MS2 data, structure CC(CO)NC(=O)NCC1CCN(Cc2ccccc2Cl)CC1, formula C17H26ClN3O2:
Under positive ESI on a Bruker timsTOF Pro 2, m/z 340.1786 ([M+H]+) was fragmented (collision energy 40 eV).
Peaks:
(96.082;2),(125.016;100),(139.087;3),(222.105;42),(265.111;25)
Ion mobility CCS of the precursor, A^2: 179.4
